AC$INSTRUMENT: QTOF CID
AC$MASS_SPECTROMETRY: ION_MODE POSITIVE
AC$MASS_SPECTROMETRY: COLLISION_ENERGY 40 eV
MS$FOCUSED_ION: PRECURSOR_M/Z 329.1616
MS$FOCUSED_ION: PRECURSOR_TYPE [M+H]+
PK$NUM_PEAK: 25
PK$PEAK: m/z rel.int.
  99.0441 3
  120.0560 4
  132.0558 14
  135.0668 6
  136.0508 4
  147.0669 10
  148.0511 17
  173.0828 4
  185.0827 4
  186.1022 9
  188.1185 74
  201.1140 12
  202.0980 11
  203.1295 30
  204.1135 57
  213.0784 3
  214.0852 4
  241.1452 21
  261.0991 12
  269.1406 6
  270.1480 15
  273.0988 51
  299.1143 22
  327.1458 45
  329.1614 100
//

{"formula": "C17H20N4O3", "smiles": "COC(=O)C1CC1c1nc(-c2ccc(N3CCCCC3)nc2)no1"}
